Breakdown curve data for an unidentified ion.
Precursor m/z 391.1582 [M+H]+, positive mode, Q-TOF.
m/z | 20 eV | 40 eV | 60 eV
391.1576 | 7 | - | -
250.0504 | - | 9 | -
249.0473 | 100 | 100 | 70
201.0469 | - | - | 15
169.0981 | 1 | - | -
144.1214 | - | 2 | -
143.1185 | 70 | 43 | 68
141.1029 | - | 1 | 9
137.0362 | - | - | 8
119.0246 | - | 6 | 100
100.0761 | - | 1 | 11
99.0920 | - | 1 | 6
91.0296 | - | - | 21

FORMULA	C19H20F2N4O3
SMILES	O=C(Nc1ccc(Oc2cccc(F)c2F)nc1)N1CCN2CCOCC2C1
